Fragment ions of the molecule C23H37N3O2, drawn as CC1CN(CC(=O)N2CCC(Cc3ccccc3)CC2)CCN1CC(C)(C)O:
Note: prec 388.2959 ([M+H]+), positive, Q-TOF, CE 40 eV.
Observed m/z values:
98.097, 8 "C6H12N+"
111.092, 21 "C6H11N2+"
112.100, 21 "C6H12N2+"
114.092, 4 "C6H12NO+"
127.123, 6 "C7H15N2+"
167.155, 19 "C10H19N2+"
170.142, 17 "C9H18N2O+"
176.144, 4 "C12H18N+"
185.165, 100 "C10H21N2O+"
188.144, 9 "C13H18N+"
259.181, 6 "C16H23N2O+"
388.296, 8 "C23H38N3O2+"
